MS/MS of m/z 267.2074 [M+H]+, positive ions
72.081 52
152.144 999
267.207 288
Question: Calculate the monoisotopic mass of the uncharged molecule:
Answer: 266.1994
Question: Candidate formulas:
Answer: C8H26N8S (0.0 ppm), C15H26N2O2 (+2.6 ppm), C10H27ClN6 (+5.8 ppm); 5 CHNOPSFCl formulas within 10 ppm
Question: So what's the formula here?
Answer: C15H26N2O2
Question: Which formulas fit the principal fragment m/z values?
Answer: 152.144 C10H18N+, 72.081 C4H10N+
Question: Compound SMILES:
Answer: CCC(NCC1CC=CCC1)C(=O)N1CCOCC1
Question: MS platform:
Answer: Bruker timsTOF Pro 2
Question: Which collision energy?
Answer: 20 eV
Question: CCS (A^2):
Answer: 167.3
